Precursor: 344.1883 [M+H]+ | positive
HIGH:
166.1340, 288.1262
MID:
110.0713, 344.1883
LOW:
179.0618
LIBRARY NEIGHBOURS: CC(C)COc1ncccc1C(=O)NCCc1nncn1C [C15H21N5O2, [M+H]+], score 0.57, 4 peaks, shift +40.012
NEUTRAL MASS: 343.1808
CANDIDATE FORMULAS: C18H22FN5O (+0.5 ppm), C10H26FN7O3S (+2.4 ppm), C21H21N5 (+3.9 ppm); 18 CHNOPSFCl formulas within 5 ppm
FORMULA: C18H22FN5O
RDBE: 10
SMILES: Cc1cc(-c2noc(C(C)Nc3cnn(C(C)(C)C)c3)n2)ccc1F
INSTRUMENT: Orbitrap ID-X
COLLISION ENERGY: NCE 15
